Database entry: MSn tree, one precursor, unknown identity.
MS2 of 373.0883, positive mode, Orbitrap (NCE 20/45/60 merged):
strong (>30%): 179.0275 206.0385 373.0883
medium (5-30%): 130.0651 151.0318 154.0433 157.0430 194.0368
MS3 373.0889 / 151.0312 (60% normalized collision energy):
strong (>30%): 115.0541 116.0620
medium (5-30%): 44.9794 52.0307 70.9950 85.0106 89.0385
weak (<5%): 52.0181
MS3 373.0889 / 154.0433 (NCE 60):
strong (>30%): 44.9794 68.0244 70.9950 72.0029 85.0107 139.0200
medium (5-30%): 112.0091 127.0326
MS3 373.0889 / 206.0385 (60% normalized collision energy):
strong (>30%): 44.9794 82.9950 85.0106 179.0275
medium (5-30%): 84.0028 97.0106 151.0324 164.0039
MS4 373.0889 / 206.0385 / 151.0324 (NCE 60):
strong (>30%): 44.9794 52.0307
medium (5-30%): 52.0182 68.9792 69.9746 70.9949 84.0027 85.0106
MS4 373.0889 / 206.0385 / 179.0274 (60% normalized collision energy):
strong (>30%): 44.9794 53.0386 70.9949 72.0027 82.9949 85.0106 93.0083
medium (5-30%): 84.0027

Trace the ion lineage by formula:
C18H18ClN4OS+, minus C9H10N4OS gives C9H8Cl+
C18H18ClN4OS+, minus C9H10ClN gives C9H8N3OS+, minus C2HNO gives C7H7N2S+
C18H18ClN4OS+, minus C9H10ClN gives C9H8N3OS+, minus CHN gives C8H7N2OS+
1. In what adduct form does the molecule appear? [M+H]+
2. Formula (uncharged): C18H17ClN4OS
3. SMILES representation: CCc1csc(-n2cc(C(=O)N3CCc4c(Cl)cccc4C3)cn2)n1
